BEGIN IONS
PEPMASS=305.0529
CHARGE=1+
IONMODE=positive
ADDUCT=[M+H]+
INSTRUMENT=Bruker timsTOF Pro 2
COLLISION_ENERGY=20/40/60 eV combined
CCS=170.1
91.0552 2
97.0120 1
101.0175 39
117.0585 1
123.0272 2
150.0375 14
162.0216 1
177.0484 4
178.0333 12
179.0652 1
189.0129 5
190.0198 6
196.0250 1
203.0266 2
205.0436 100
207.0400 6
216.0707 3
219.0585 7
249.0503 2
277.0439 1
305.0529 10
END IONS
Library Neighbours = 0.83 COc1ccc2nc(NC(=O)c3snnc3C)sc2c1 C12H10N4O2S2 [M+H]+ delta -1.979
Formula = C13H12N4OS2
Fragments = 205.0436 C10H9N2OS+, 150.0375 C8H8NS+, 101.0175 C3H5N2S+
Groups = amide; benzene ring; thiazole
Smiles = Cc1cc(C)c2nc(NC(=O)c3snnc3C)sc2c1
